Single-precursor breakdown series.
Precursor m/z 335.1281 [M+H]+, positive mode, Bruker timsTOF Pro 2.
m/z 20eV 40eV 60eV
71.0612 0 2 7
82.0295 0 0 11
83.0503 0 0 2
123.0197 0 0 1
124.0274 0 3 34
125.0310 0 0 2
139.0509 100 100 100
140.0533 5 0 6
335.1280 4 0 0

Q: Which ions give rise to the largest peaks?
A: 139.0509 C6H7N2O2+; 82.0295 C4H4NO+
Q: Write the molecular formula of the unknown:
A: C16H19ClN4O2
Q: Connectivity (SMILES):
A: C1CN(C(=O)c2cn(C)nc2OC)CCN1c1cccc(Cl)c1
